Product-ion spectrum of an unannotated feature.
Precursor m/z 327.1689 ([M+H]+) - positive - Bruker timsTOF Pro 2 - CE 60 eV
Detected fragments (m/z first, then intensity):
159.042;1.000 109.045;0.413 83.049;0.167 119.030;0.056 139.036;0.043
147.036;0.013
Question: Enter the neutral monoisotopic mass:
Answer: 326.1606
Question: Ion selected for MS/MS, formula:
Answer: C17H22F3N2O+
Question: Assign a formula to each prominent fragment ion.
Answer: 159.042 C8H6F3+; 119.030 C8H4F+; 83.049 C5H7O+
Question: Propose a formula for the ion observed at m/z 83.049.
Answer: C5H7O+
Question: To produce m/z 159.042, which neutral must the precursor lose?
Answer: C9H16N2O
Question: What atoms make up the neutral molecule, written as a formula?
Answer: C17H21F3N2O
Question: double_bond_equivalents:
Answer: 7
Question: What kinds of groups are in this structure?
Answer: amide, tertiary amine, benzene ring, pyrrolidine, trifluoromethyl
Question: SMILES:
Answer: CC1CC1C(=O)NC1CCN(Cc2ccc(C(F)(F)F)cc2)C1
Question: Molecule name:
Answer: 2-methyl-N-(1-{[4-(trifluoromethyl)phenyl]methyl}pyrrolidin-3-yl)cyclopropane-1-carboxamide
